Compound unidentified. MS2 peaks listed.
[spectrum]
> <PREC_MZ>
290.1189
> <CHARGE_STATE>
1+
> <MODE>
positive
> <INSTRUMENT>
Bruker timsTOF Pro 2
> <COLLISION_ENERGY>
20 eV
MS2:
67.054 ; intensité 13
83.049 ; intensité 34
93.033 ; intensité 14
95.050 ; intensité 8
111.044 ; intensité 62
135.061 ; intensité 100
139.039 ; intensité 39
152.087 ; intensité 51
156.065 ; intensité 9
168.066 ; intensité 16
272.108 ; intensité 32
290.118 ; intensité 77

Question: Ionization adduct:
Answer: [M+H]+
Question: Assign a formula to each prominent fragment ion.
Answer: 272.108 C16H15FNO2+, 168.066 C8H10NO3+, 152.087 C9H11FN+, 139.039 C7H7O3+, 135.061 C9H8F+, 111.044 C6H7O2+, 93.033 C6H5O+, 83.049 C5H7O+
Question: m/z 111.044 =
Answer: C6H7O2+
Question: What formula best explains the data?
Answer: C16H16FNO3
Question: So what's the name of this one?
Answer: 3-{[2-(3-fluorophenyl)cyclopropyl]carbamoyl}bicyclo[1.1.1]pentane-1-carboxylic acid
Question: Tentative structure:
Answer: O=C(O)C12CC(C(=O)NC3CC3c3cccc(F)c3)(C1)C2
